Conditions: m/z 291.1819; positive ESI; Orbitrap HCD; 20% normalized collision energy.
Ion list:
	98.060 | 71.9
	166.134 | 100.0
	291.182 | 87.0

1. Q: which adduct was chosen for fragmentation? [M+H]+
2. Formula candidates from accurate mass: C8H22N10S (-1.2 ppm), C15H22N4O2 (+1.2 ppm), C15H30OS2 (+2.8 ppm), C13H27N2O3P (-4.5 ppm); 6 CHNOPSFCl formulas within 5 ppm
3. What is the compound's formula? C15H22N4O2
4. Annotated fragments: 166.134 C9H16N3+; 98.060 C5H8NO+
5. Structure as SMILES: [nH]1nc(C2CCCN(C(=O)C3CCC(=O)N3C)C2)cc1C
